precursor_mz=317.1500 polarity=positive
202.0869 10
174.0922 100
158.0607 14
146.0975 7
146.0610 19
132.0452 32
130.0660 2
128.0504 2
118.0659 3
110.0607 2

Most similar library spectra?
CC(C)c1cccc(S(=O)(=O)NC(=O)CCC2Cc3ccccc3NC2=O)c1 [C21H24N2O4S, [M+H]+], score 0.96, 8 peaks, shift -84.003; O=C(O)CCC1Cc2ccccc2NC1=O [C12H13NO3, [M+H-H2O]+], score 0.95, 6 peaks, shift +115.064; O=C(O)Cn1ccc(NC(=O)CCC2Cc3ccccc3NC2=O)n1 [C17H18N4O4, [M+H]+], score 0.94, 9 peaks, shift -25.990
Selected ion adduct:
[M+H]+
Monoisotopic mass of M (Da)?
316.1423
What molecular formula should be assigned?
C17H20N2O4
Top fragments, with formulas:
174.0922 C11H12NO+, 146.0610 C9H8NO+, 132.0452 C8H6NO+
Q: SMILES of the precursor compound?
COC(=O)C1(NC(=O)CCC2Cc3ccccc3NC2=O)CC1
What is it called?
methyl 1-[3-(2-oxo-1,2,3,4-tetrahydroquinolin-3-yl)propanamido]cyclopropane-1-carboxylate
Which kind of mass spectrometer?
Bruker timsTOF Pro 2
CE:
40 eV
Collision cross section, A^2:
174.1
